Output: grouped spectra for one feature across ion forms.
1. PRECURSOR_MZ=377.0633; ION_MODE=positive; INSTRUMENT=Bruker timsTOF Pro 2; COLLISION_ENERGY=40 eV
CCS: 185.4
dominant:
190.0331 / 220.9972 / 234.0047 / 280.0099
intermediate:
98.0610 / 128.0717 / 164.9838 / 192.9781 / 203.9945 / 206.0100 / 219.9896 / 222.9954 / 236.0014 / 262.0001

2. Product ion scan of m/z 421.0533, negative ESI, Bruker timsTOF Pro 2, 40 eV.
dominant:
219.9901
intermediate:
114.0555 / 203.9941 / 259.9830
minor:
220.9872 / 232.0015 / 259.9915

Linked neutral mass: 376.0560 from 377.0633 as [M+H]+, 376.0551 from 421.0533 as [M+HCOO]-
formula	C17H16N2O4S2
fragments	from the [M+HCOO]- precursor, 259.9830 C12H6NO2S2-; 219.9901 C10H6NOS2-; 114.0555 C5H8NO2-
smiles	Cc1nc2c(cc(OCC(=O)OCC(=O)NC3CC3)c3ccsc32)s1
